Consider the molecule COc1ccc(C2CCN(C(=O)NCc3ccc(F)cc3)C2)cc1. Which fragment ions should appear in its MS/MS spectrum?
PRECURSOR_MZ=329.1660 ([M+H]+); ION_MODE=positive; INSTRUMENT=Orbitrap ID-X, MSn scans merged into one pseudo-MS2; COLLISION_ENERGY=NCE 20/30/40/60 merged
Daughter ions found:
strong (>30%): 109.0446 [C7H6F+] 161.0960 [C11H13O+] 178.1227 [C11H16NO+] 204.1020 [C12H14NO2+] 329.1658 [C19H22FN2O2+]
medium (5-30%): 57.0134 69.0333 [C4H5O+] 83.0290 84.0807 91.0541 [C7H7+] 92.0256 [C6H4O+] 95.0491 [C6H7O+] 103.0541 [C8H7+] 121.0647 [C8H9O+] 125.0592 131.0490 [C9H7O+] 135.0439 140.0818 146.0725 [C10H10O+] 190.0895 [C11H11FN2+]
